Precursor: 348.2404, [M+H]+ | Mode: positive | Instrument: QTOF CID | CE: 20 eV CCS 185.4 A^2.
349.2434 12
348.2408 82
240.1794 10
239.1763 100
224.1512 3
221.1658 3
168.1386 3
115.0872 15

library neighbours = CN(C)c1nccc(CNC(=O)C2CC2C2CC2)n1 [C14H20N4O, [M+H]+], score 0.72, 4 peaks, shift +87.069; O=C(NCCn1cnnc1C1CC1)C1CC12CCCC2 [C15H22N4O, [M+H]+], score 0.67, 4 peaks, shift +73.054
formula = C18H29N5O2
fragments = 239.1763 C13H23N2O2+; 115.0872 C5H11N2O+
groups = amide
smiles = C1CCCCC1CC(=O)NC(C)C(=O)NCCn1cnnc1C1CC1
